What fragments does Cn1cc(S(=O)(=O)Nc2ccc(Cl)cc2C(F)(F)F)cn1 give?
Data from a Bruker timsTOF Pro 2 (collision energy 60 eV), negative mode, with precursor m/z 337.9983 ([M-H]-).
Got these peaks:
BEGIN PEAKS
(81.046,227)
(123.996,1000) [C6H3ClN-]
(126.022,356)
(136.007,153)
(156.013,132) [C6H6NO2S-]
(157.014,138)
(171.977,119) [C7HClF2N-]
(176.020,202)
(191.984,194)
(192.992,68)
(193.998,55)
(196.024,121)
(242.995,23)
END PEAKS
Ion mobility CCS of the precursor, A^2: 165.5
